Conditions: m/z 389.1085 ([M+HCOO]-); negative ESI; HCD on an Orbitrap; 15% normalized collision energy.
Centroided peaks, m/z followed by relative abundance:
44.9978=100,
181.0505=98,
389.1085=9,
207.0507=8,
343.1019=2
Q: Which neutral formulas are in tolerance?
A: C15H19F2N2O3P (+0.5 ppm), C15H20O9 (-1.3 ppm), C21H22Cl2 (+1.3 ppm); 42 CHNOPSFCl formulas within 5 ppm
Q: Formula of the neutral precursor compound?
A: C15H20O9
Q: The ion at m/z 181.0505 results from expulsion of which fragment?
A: C7H12O7
Q: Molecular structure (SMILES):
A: COC(=O)c1ccc(OC2OC(CO)C(O)C(O)C2O)c(OC)c1
Q: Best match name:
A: Methyl vanillate glucoside
